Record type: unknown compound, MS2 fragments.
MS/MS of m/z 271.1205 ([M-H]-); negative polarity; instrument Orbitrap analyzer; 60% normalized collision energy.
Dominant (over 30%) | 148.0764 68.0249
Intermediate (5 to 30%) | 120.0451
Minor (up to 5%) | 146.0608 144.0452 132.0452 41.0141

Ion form [M-H]-; neutral M computed as 271.1205 + 1.0073 = 272.1278.
Formula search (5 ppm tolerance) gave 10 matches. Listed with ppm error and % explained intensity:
C14H16N4O2 +1.7 ppm, 100%
C11H17FN4O3 -2.5 ppm, 100%
C9H17ClN8 +4.8 ppm, 58%
Fragment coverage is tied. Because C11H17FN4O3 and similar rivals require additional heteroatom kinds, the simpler C14H16N4O2 is chosen (+1.7 ppm; RDBE 9).
Explained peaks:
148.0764 C9H10NO-, loss of C5H5N3O
120.0451 C7H6NO-, loss of C7H9N3O
68.0249 C2H2N3-, loss of C12H13NO2
Proposed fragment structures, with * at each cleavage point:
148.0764 *N1CCCc2cccc(O)c21
68.0249 *n1cncn1
The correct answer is 1-(8-hydroxy-1,2,3,4-tetrahydroquinolin-1-yl)-2-(1H-1,2,4-triazol-1-yl)propan-1-one, C14H16N4O2, SMILES C(C)(C(=O)N1CCCc2cccc(O)c21)n1cncn1.
